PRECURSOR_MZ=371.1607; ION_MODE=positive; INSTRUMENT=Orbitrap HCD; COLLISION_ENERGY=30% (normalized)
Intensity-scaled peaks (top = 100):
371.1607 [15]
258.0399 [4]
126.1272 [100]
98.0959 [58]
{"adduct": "[M+H]+", "neutral_mass": "370.1537", "candidate_formulas": "C26H20F2 (+0.3 ppm), C19H28FO2PS (+0.7 ppm), C21H26N2S2 (-0.9 ppm), C23H21F3O (-2.8 ppm), C19H27ClO5 (-3.5 ppm); 39 CHNOPSFCl formulas within 5 ppm", "formula": "C21H26N2S2", "groups": "tertiary amine; aniline nitrogen; thioether; benzene ring; piperidine", "name": "thioridazine", "smiles": "CSc1ccc2c(c1)N(CCC1CCCCN1C)c1ccccc1S2"}
